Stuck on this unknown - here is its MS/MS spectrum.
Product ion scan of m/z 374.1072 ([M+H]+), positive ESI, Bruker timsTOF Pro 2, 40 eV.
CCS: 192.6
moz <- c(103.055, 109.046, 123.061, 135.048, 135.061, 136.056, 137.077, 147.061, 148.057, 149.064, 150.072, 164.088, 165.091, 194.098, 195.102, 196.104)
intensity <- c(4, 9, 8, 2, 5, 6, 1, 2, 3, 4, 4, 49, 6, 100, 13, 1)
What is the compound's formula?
C19H17ClFN3O2
Best-matching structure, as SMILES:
Fc1ccccc1C1CN(Cc2nc(-c3cccc(Cl)c3)no2)CCO1
